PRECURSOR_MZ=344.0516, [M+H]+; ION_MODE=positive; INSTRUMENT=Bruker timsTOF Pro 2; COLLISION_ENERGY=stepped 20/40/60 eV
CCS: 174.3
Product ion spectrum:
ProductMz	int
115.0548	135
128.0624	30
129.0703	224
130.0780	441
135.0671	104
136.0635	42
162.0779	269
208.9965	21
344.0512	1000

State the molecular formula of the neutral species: C15H14BrN5
Write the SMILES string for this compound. CC1Cc2ccc(Br)cc2CN1c1ncnc2[nH]ncc12
